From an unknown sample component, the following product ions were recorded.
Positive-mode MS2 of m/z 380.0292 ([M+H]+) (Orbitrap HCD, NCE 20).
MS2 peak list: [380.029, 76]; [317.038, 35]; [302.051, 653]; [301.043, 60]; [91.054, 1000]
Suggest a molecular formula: C16H14ClN3O2S2
Functional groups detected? thioether, benzene ring, aryl chloride
Annotated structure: CS(=O)(=O)n1nc(-c2ccc(Cl)cc2)nc1SCc1ccccc1
